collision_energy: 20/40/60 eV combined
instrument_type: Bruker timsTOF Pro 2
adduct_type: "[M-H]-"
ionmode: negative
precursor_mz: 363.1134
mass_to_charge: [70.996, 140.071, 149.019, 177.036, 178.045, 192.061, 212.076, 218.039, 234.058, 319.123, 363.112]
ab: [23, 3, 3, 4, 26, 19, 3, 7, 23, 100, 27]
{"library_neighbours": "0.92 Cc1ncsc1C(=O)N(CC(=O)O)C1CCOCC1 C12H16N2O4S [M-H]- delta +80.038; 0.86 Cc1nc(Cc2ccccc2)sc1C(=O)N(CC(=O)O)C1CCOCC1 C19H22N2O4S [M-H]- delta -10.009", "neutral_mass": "364.1205", "candidate_formulas": "C16H20N4O4S (+0.4 ppm), C14H22FN2O6P (+2.0 ppm), C11H20F4N4O3S (+4.0 ppm), C22H21O3P (-5.9 ppm); 108 CHNOPSFCl formulas within 10 ppm", "formula": "C16H20N4O4S", "fragments": "319.123 C15H19N4O2S-, 218.039 C10H8N3OS-, 178.045 C8H8N3S-, 140.071 C7H10NO2-", "smiles": "Cc1nc(-c2cnn(C)c2)sc1C(=O)N(CC(=O)O)C1CCOCC1"}
